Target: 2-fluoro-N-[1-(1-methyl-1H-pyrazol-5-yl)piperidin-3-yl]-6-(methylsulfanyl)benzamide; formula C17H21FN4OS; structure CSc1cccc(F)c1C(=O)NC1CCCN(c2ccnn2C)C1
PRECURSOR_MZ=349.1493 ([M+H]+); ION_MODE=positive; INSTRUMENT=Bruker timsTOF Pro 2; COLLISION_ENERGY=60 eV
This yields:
strong (>30%): 169.0124 [C8H6FOS+] 153.9889 141.0174 [C7H6FS+]
medium (5-30%): 110.0718 [C5H8N3+] 108.0560 [C5H6N3+] 148.0877 134.0720 96.0559 [C4H6N3+] 125.9939 [C6H3FS+] 95.0610 139.0018 [C7H4FS+] 122.0719
